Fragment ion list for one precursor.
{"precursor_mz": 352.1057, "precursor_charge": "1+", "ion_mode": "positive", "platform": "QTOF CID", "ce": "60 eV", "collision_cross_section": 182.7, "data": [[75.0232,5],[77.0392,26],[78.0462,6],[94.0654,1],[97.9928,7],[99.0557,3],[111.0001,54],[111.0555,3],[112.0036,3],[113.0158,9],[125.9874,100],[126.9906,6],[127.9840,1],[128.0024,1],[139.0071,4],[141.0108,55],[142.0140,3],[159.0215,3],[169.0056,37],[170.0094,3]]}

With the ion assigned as [M+H]+, the free molecule has mass 352.1057 - 1.0073 = 351.0984.
Elemental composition C16H18ClN3O4 (-0.5 ppm, RDBE 9), picked from 98 formulas within 10 ppm.
How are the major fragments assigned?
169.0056 C8H6ClO2+, loss of C8H13N3O2
141.0108 C7H6ClO+, loss of C9H13N3O3
113.0158 C6H6Cl+, loss of C10H13N3O4
111.0001 C6H4Cl+, loss of C10H15N3O4
97.9928 C5H3Cl+, loss of C11H16N3O4
77.0392 C6H5+, loss of C10H14ClN3O4; phenyl
75.0232 C6H3+, loss of C10H16ClN3O4
Bond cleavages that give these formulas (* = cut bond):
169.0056 *C(=O)c1cc(Cl)cc(OC)c1
141.0108 *c1cc(Cl)cc(OC)c1
113.0158 *c1cc(*)cc(Cl)c1
111.0001 *c1cc(*)cc(Cl)c1
In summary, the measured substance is COc1cc(Cl)cc(C(=O)NC2COCC2Oc2cnn(C)c2)c1, of composition C16H18ClN3O4.
